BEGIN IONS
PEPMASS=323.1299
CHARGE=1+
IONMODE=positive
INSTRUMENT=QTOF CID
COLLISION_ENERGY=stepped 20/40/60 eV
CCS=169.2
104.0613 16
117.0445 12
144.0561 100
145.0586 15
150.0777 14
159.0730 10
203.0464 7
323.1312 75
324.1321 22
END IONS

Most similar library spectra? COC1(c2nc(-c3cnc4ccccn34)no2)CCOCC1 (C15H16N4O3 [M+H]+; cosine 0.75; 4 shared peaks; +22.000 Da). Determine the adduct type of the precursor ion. [M+H]+. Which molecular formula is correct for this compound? C18H15FN4O. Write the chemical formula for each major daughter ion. 144.0561 C8H6N3+, 117.0445 C7H5N2+. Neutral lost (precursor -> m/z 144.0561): C10H10FNO. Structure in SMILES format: c12ccc(C#N)cn1c(CNC1CCOc3ccc(F)cc31)cn2.
